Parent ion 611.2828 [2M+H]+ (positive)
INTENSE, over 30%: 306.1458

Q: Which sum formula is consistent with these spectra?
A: C15H19N3O4
Q: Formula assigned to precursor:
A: C30H39N6O8+
Q: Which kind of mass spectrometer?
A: Bruker timsTOF Pro 2
Q: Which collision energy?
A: 20 eV
Q: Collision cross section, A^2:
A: 227.8
